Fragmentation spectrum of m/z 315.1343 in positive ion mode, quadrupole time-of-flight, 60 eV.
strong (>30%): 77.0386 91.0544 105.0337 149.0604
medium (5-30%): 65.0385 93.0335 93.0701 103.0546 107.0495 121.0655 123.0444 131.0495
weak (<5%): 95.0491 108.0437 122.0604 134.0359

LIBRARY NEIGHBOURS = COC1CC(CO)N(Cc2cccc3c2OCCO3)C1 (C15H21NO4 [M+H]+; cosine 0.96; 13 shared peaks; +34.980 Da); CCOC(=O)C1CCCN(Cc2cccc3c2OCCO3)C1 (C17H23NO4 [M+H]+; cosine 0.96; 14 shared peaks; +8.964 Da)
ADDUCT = [M+H]+
NEUTRAL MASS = 314.1267
FORMULA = C17H18N2O4
FRAGMENTS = 149.0604 C9H9O2+; 105.0337 C7H5O+; 103.0546 C8H7+; 91.0544 C7H7+; 77.0386 C6H5+
SMILES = O=C(NCc1cccc2c1OCCO2)Nc1ccc(OC)cc1
NAME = 1-[(2,3-dihydro-1,4-benzodioxin-5-yl)methyl]-3-(4-methoxyphenyl)urea
